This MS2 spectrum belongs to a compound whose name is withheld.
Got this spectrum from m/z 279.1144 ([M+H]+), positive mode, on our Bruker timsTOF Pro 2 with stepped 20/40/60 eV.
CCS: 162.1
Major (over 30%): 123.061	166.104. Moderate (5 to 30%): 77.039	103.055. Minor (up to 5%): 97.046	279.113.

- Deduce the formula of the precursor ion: C14H16FN2O3+
- Give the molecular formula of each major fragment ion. 166.104 C10H13FN+; 123.061 C8H8F+; 77.039 C6H5+
- What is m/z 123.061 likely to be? C8H8F+
- Precursor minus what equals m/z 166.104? C4H3NO3
- Elemental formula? C14H15FN2O3
- What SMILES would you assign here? Cc1ccc(F)c(CN(C)Cc2nc(C(=O)O)co2)c1
